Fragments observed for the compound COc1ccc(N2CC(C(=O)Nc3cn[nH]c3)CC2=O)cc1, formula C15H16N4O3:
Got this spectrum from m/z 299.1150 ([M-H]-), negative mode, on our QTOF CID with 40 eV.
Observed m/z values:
136.052	100
164.047	95
134.025	22
108.020	13
82.030	5
94.042	4
121.041	3
107.038	3
161.046	2
